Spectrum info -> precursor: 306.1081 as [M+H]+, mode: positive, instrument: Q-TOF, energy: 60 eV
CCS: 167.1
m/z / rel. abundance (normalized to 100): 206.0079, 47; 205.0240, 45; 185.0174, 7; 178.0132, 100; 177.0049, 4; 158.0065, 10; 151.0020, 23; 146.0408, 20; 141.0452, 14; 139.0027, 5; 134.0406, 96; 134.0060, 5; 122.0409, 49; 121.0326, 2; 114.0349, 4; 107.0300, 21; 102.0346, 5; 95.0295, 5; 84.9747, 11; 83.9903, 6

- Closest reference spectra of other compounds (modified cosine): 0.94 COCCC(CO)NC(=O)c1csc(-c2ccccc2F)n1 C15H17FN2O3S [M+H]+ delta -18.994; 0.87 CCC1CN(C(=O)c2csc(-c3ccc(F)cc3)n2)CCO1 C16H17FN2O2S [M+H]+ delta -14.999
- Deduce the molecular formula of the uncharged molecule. C15H16FN3OS
- Top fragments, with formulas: 206.0079 C10H5FNOS+, 205.0240 C10H6FN2S+, 178.0132 C9H5FNS+
- Does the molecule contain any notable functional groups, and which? amide; secondary amine; benzene ring; piperazine; thiazole; aryl fluoride
- Assigned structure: CC1CN(C(=O)c2csc(-c3ccccc3F)n2)CCN1
- What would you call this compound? 1-[2-(2-fluorophenyl)-1,3-thiazole-4-carbonyl]-3-methylpiperazine
